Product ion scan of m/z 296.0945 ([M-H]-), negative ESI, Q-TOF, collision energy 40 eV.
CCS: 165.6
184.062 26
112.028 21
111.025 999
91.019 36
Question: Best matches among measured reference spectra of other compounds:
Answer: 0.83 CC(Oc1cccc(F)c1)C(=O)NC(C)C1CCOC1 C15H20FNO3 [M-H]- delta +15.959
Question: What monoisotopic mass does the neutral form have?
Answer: 297.1013
Question: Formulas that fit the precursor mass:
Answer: C14H16FNO5 (+1.8 ppm), C10H21ClN3O3P (+2.9 ppm), C9H17ClF5N3 (-4.5 ppm), C8H17FN5O4P (+5.2 ppm), C17H15NO4 (+5.6 ppm); 31 CHNOPSFCl formulas within 10 ppm
Question: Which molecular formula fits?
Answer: C14H16FNO5
Question: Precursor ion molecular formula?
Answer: C14H15FNO5-
Question: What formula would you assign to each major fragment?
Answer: 111.025 C6H4FO-; 91.019 C6H3O-
Question: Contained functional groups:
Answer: carboxylic acid; amide; benzene ring; morpholine; aryl fluoride
Question: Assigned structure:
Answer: O=C(O)C1CN(C(=O)CCOc2ccccc2F)CCO1
